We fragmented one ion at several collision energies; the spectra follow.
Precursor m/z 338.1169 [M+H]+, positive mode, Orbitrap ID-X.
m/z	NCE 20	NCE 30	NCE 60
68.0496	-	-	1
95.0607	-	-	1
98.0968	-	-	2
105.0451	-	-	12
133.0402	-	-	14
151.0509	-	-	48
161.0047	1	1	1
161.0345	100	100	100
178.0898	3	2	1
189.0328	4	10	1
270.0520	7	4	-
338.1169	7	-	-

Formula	C15H19N3O4S
Smiles	CS(=O)(=O)C1CCCN(C(=O)c2ccc3[nH]c(=O)[nH]c3c2)CC1
